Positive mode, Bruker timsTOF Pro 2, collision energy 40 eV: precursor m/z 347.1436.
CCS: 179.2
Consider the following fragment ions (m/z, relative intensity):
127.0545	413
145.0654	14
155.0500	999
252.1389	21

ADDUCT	[M+H]+
FORMULA	C18H22N2O3S
SMILES	CS(=O)(=O)NCC1CCCCN1C(=O)c1ccc2ccccc2c1
